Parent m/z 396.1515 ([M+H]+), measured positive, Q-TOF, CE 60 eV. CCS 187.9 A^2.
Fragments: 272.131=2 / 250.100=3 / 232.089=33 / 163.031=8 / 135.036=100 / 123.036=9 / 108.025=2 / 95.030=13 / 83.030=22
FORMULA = C17H22FN5O3S
SMILES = n1c(C(=O)N2CCC(NS(C)(=O)=O)C2)nc(CCC)n1-c1ccccc1F
